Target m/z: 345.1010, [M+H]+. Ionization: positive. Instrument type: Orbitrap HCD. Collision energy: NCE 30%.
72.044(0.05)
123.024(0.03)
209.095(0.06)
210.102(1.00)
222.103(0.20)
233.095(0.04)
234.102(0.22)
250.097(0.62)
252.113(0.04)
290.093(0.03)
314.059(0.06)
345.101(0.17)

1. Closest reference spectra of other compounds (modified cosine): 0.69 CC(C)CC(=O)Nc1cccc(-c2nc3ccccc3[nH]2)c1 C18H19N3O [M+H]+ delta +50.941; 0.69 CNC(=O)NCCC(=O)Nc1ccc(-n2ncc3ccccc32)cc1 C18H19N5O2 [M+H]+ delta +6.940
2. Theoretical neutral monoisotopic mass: 344.0943
3. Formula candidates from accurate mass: C16H16N4O3S (-1.7 ppm), C10H15F3N4O6 (-1.9 ppm), C15H24Cl2F2S (-1.9 ppm), C8H18ClFN8O2S (-2.5 ppm), C16H14ClFN6 (-4.4 ppm); 43 CHNOPSFCl formulas within 5 ppm
4. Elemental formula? C16H16N4O3S
5. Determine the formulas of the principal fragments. 314.059 C15H12N3O3S+, 252.113 C15H14N3O+, 250.097 C15H12N3O+, 234.102 C15H12N3+, 222.103 C14H12N3+, 210.102 C13H12N3+
6. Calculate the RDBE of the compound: 11
7. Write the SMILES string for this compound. c1cccc2cnn(-c3ccc(NC(=O)CS(=O)(=O)NC)cc3)c12
